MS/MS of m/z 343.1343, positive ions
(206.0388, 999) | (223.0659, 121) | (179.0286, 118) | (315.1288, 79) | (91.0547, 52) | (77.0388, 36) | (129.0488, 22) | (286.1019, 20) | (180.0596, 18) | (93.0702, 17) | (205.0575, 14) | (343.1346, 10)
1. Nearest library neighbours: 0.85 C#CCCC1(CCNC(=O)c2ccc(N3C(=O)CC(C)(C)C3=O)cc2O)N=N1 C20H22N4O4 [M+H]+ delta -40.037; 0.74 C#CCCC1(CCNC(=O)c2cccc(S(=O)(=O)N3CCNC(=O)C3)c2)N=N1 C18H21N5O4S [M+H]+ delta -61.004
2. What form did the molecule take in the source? [M+H]+
3. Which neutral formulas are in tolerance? C20H19FO4 (+0.8 ppm), C16H18N6OS (+2.2 ppm), C23H18O3 (+4.2 ppm), C10H21Cl2FN8 (+5.8 ppm), C14H28Cl2N2OS (-8.5 ppm); 72 CHNOPSFCl formulas within 10 ppm
4. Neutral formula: C16H18N6OS
5. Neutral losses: N2 (nitrogen) to 315.1288
6. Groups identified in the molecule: amide; pyrazole; thiazole; alkyne
7. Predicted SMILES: s1cc(CC)nc1-n1cc(C(=O)NCCC2(CCC#C)N=N2)cn1
8. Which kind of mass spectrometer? Bruker timsTOF Pro 2
9. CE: 20 eV
10. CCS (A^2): 187.9
